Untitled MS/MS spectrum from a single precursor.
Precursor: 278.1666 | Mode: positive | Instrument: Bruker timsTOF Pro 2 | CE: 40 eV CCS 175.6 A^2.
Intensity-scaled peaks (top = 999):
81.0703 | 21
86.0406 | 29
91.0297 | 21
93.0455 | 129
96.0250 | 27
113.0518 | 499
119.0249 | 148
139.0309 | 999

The [M+H]+ assignment implies a neutral mass of 278.1666 - 1.0073 = 277.1593 Da.
10 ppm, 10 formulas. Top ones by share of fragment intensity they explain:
C15H20FN3O +1.0 ppm, 100%
C17H24ClN -1.5 ppm, 63%
C12H21F2N3O2 -3.1 ppm, 99%
C18H19N3 +5.1 ppm, 63%
C15H23N3S -7.0 ppm, 63%
We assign C15H20FN3O, which fits the MS/MS peaks best (+1.0 ppm; RDBE = 7).
How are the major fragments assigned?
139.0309 C6H4FN2O+, loss of C9H17N
119.0249 C6H3N2O+, loss of C9H18FN
113.0518 C5H6FN2+, loss of C10H15NO
These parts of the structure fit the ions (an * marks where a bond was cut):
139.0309 *C(=O)Nc1ccc(F)nc1
119.0249 *C(=O)Nc1ccc(*)nc1
113.0518 *Nc1ccc(F)nc1
Match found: C15H20FN3O / O=C(Nc1ccc(F)nc1)NC1CCCC(C2CC2)C1
